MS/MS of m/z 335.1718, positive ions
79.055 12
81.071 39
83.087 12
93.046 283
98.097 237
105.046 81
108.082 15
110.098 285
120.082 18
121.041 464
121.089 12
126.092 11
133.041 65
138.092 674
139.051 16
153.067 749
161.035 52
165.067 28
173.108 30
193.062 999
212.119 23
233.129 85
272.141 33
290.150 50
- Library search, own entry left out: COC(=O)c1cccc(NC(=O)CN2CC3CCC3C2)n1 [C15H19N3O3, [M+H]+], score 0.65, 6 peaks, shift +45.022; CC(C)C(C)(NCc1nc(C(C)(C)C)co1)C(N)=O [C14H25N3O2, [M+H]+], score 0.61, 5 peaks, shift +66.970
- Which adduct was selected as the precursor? [M+H]+
- Neutral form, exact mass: 334.1641
- Deduce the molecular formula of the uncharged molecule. C16H22N4O4
- Interpreted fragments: 193.062 C9H9N2O3+, 153.067 C7H9N2O2+, 138.092 C8H12NO+, 121.041 C6H5N2O+, 110.098 C7H12N+
- Title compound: methyl 6-{2-[(1-carbamoylcyclohexyl)amino]acetamido}pyridine-2-carboxylate
- What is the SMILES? COC(=O)c1cccc(NC(=O)CNC2(C(N)=O)CCCCC2)n1
- MS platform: Bruker timsTOF Pro 2
- Collision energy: 40 eV
- Collision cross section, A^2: 178.7
